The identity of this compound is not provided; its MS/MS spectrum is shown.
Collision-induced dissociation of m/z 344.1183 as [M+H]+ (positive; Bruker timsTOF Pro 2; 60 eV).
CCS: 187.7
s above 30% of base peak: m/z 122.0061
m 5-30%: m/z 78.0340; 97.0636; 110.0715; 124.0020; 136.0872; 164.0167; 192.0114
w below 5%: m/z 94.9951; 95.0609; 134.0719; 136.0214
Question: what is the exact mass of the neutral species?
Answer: 343.1103
Question: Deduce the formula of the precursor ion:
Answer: C16H18N5O2S+
Question: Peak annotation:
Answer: 192.0114 C9H6NO2S+; 164.0167 C8H6NOS+; 122.0061 C6H4NS+
Question: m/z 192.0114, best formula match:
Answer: C9H6NO2S+
Question: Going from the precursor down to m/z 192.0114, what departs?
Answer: C7H12N4
Question: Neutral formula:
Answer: C16H17N5O2S
Question: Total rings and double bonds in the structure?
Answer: 11
Question: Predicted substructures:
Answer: amide; lactam; thioether; benzene ring
Question: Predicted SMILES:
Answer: C1Cc2nnc(C)n2CC1NC(=O)c1ccc2c(c1)NC(=O)CS2
